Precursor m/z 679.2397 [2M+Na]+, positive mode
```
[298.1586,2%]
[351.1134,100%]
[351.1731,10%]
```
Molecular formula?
C18H20N2O2S
Precursor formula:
C36H40N4NaO4S2+
Which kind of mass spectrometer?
Bruker timsTOF Pro 2
Collision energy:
40 eV
Collision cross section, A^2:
262.1
